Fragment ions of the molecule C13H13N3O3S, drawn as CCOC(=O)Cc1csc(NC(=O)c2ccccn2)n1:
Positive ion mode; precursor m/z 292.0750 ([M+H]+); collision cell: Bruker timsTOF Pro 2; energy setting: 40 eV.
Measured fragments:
high (above 30% of base peak): [78.034 [C5H4N+]	106.029 [C6H4NO+]]
mid (5-30%): [218.039 [C10H8N3OS+]]
low (below 5%): [246.033 [C11H8N3O2S+]	138.996 [C5H3N2OS+]	131.061	191.027]
CCS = 165.7
